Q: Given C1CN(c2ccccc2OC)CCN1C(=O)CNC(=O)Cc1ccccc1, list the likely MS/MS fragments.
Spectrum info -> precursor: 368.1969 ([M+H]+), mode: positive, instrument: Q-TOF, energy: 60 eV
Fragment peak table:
m/z:
193.134 191.119 190.111 150.092 148.075 136.076 135.068 134.060 133.053 121.052 120.045 118.066 117.057 98.060 94.065 91.054
Rel. Int.:
32 7 8 100 7 16 10 8 10 43 76 31 6 9 8 93
assignment:
[C11H17N2O+] [C11H15N2O+] [C11H14N2O+] [C9H12NO+] [C9H10NO+] [C8H10NO+] [C8H9NO+] [C8H8NO+] [C8H7NO+] [C7H7NO+] [C7H6NO+] [C8H8N+] [C8H7N+] [C5H8NO+] [C6H8N+] [C7H7+]
